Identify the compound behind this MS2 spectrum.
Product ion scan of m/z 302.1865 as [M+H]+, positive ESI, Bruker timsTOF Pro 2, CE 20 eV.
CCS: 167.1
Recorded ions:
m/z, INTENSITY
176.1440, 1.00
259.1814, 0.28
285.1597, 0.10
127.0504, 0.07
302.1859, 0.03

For [M+H]+ the neutral molecule weighs 302.1865 - 1.0073 = 301.1792.
Against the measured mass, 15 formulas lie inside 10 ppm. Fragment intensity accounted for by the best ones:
C8H25FN7O2P +0.3 ppm, 95%
C17H23N3O2 +0.7 ppm, 100%
C14H24FN3O3 -3.1 ppm, 100%
Equal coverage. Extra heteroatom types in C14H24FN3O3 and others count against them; C17H23N3O2 stands (+0.7 ppm, RDBE 8).
Product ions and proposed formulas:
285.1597 C17H21N2O2+, loss of ammonia (H3N)
259.1814 C16H23N2O+, loss of isocyanic acid (CHNO)
176.1440 C12H18N+, loss of C5H6N2O2
127.0504 C5H7N2O2+, loss of C12H17N
Top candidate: {1-[2-(2-phenylethyl)pyrrolidine-1-carbonyl]cyclopropyl}urea, C17H23N3O2, SMILES NC(=O)NC1(C(=O)N2CCCC2CCc2ccccc2)CC1
